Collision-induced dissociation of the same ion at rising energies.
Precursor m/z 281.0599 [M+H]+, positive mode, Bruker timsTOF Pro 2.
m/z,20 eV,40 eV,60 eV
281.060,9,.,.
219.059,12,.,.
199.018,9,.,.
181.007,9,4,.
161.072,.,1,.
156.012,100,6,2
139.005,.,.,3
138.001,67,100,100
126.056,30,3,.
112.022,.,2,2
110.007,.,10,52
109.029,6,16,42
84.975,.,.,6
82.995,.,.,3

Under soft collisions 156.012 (C6H6NO2S+) leads; under hard collisions 138.001 (C6H4NOS+) leads.
What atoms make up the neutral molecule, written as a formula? C12H12N2O4S
SMILES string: Cc1ccc(C(=O)NCCc2nc(C(=O)O)cs2)o1
